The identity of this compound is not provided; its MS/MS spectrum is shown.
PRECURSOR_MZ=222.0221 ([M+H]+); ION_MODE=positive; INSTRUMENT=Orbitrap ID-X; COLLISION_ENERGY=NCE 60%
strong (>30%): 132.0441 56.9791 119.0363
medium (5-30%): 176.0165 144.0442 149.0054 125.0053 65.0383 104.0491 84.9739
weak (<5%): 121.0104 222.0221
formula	C10H7NO3S
groups	carboxylic acid, phenol, benzene ring, thiazole
smiles	O=C(O)c1csc(-c2ccc(O)cc2)n1
